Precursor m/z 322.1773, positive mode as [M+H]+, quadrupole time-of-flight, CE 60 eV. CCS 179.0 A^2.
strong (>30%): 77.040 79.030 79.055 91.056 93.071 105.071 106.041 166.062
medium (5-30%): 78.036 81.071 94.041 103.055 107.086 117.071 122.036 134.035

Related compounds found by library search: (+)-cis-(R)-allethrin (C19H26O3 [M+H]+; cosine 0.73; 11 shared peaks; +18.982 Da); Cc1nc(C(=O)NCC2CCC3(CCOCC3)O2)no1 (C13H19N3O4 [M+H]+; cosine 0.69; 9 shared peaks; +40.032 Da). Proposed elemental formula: C16H23N3O4. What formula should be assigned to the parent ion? C16H24N3O4+. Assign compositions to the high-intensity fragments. 105.071 C8H9+; 91.056 C7H7+; 79.055 C6H7+. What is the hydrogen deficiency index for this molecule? 7. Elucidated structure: C(=O)(OC)c1ccc(NCC2CCC3(CCOCC3)C2O)nn1. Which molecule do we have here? methyl 6-[({1-hydroxy-8-oxaspiro[4.5]decan-2-yl}methyl)amino]pyridazine-3-carboxylate.
